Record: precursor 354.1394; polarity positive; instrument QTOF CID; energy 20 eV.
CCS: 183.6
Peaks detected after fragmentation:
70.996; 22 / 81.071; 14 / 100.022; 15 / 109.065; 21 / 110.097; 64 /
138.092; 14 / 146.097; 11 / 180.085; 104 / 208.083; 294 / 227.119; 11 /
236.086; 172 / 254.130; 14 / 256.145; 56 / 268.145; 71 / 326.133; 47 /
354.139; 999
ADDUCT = [M+H]+
FORMULA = C18H19N5OS
SMILES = c1ccc(-c2noc(C34CCCC3CN(Cc3csnn3)C4)n2)cc1
NAME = 5-[(3aS,6aS)-2-[(1,2,3-thiadiazol-4-yl)methyl]-octahydrocyclopenta[c]pyrrol-3a-yl]-3-phenyl-1,2,4-oxadiazole
